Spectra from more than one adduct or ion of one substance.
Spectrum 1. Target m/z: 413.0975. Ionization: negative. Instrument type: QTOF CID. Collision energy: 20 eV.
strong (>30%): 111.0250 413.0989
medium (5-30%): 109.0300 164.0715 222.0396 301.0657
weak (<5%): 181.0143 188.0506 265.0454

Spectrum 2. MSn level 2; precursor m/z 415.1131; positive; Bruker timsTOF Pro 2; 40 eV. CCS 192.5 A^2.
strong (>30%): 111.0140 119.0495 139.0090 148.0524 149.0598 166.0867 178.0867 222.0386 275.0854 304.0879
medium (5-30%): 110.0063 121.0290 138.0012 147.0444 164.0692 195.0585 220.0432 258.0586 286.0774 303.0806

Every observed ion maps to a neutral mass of 414.1048 from 413.0975 as [M-H]-, 414.1058 from 415.1131 as [M+H]+.
Formula: C21H19FN2O4S
Fragments: from the [M-H]- precursor, 301.0657 C15H13N2O3S-; 222.0396 C11H9FNOS-; 164.0715 C9H10NO2-; 111.0250 C6H4FO-; 109.0300 C6H5O2-
Smiles: O=C(Cc1csc(COc2ccc(F)cc2)n1)NCC1COc2ccccc2O1
